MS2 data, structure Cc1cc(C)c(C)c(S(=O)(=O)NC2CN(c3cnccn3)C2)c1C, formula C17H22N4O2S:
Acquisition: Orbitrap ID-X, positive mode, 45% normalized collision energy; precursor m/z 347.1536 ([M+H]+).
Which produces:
strong (>30%): 108.055 [C5H6N3+] 133.101 [C10H13+] 120.055 [C6H6N3+] 134.071 [C7H8N3+] 91.054
medium (5-30%): 121.063 [C6H7N3+] 43.041 [C2H5N+] 105.070 42.034 [C2H4N+] 144.080 149.082 [C7H9N4+] 347.154 [C17H23N4O2S+]
